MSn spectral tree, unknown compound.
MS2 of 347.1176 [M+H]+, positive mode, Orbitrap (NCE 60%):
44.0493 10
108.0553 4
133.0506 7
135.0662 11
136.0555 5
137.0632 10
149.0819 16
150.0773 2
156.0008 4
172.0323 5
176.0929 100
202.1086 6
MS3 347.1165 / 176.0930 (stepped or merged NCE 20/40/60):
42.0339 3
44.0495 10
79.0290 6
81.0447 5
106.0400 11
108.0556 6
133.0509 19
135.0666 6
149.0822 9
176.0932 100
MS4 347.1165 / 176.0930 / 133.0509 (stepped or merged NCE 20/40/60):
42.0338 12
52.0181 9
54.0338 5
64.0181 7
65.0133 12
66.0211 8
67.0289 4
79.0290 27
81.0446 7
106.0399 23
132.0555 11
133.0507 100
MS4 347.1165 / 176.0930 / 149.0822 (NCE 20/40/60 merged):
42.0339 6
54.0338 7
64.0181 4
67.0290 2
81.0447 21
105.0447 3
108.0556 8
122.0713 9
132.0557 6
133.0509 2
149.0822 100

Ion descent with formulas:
C16H17ClFN6+, minus C8H7ClFN gives C8H10N5+, minus C2H5N gives C6H5N4+
C16H17ClFN6+, minus C8H7ClFN gives C8H10N5+, minus CHN gives C7H9N4+
FORMULA	C16H16ClFN6
SMILES	Cn1cnc2c(N3CCN(c4ccc(F)c(Cl)c4)CC3)ncnc21
